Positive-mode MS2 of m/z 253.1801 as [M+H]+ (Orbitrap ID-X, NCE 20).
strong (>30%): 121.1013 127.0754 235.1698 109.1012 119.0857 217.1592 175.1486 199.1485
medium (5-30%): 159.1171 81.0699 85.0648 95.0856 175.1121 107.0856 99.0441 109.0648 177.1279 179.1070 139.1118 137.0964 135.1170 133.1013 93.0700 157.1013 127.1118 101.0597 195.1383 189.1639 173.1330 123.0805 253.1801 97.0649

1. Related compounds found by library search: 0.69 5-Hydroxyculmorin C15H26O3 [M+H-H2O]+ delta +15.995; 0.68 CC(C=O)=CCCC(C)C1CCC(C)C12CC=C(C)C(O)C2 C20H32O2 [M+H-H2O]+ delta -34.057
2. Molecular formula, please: C15H24O3
3. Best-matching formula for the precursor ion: C15H25O3+
4. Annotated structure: C=C(C=CC(CCC(=O)O)C(C)C)CCC(C)=O
